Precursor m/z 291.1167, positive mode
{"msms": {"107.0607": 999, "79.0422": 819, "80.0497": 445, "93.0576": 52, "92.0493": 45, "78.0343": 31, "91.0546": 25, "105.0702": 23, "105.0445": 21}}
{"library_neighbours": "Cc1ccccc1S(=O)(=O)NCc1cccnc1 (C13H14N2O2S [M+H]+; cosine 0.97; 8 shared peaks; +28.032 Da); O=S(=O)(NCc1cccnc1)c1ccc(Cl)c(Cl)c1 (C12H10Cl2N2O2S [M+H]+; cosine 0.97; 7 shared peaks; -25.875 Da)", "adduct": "[M+H]+", "formula": "C15H18N2O2S", "precursor_ion": "C15H19N2O2S+", "smiles": "Cc1ccc(S(=O)(=O)NCc2cccnc2)c(C)c1C", "instrument": "Bruker timsTOF Pro 2", "collision_energy": "60 eV", "ccs": "172.0"}
